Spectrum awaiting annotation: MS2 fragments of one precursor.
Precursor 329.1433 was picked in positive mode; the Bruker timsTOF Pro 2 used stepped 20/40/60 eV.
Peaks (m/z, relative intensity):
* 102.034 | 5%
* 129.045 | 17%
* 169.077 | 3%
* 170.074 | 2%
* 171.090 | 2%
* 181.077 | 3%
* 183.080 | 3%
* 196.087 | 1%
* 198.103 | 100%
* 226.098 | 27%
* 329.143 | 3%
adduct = [M+H]+
neutral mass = 328.1358
precursor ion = C17H21N4OS+
fragments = 226.098 C13H12N3O+; 198.103 C12H12N3+; 129.045 C8H5N2+
formula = C17H20N4OS
groups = amide, aniline nitrogen, thioether, benzene ring, pyrrolidine
smiles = n1cc(N2CCCC2C(=O)N2CCSCC2)nc2ccccc12
